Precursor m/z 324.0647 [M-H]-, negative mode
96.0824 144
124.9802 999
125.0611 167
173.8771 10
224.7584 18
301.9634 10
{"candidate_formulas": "C15H16ClNO5 (+0.8 ppm), C13H15N3O5S (-3.9 ppm), C9H11F4N7S (-4.0 ppm); 77 CHNOPSFCl formulas within 10 ppm", "formula": "C15H16ClNO5", "groups": "carboxylic acid; amide; benzene ring; aryl chloride", "smiles": "O=C(NC1CCC(C(=O)O)CC1)c1cc(Cl)c2c(c1)OCO2", "name": "4-(7-chloro-1,3-dioxaindane-5-amido)cyclohexane-1-carboxylic acid", "instrument": "Bruker timsTOF Pro 2", "collision_energy": "40 eV", "ccs": "184.1"}
